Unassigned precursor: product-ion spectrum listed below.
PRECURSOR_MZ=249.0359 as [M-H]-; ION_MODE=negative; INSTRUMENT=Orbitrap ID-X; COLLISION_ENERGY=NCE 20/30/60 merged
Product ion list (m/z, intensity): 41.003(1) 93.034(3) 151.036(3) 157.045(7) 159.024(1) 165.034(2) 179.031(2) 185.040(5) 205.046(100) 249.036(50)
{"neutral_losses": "CO2 (carbon dioxide) to 205.046", "formula": "C13H8F2O3", "smiles": "O=C(O)c1cc(-c2ccc(F)cc2F)ccc1O", "name": "diflunisal"}
